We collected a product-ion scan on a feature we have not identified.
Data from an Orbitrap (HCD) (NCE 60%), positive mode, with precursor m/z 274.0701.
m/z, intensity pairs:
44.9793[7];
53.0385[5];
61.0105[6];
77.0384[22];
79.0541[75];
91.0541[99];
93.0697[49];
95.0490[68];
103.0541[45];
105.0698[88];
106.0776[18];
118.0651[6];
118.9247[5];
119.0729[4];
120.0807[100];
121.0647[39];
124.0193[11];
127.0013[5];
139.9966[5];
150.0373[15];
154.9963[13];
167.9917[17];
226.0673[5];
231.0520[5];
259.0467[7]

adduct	[M+H]+
formula	C15H12FNOS
smiles	Cc1ccc(C)c(-n2sc3cc(F)ccc3c2=O)c1
